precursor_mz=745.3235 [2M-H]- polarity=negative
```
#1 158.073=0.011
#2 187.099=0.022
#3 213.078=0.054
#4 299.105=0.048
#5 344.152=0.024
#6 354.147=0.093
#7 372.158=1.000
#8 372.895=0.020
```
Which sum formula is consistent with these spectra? C20H19N7O. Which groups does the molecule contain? amide; benzene ring. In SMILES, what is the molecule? c1cccc(-c2nc(CC)n[nH]2)c1NC(=O)c1ccc(-c2nnc(C)[nH]2)cc1. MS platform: Bruker timsTOF Pro 2. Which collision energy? 60 eV. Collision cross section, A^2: 268.5.
